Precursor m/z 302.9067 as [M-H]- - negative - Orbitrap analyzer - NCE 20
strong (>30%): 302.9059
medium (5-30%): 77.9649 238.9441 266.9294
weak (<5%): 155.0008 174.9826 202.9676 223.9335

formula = C6H6Cl2N2O4S2
fragments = 266.9294 C6H4ClN2O4S2-, 223.9335 C6H4Cl2NO2S-, 77.9649 NO2S-
groups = sulfonamide, benzene ring, aryl chloride
smiles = NS(=O)(=O)c1cc(Cl)c(Cl)c(S(N)(=O)=O)c1
name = dichlorphenamide
